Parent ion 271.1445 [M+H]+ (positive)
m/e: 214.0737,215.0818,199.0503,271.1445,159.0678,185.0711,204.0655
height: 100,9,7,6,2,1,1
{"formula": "C16H18N2O2", "fragments": "215.0818 C12H11N2O2+; 214.0737 C12H10N2O2+; 199.0503 C11H7N2O2+", "name": "Quinolactacin A", "smiles": "CCC(C)C1NC(=O)c2c1n(C)c1ccccc1c2=O", "main_genus": "Penicillium", "instrument": "Orbitrap ID-X", "collision_energy": "NCE 45%"}
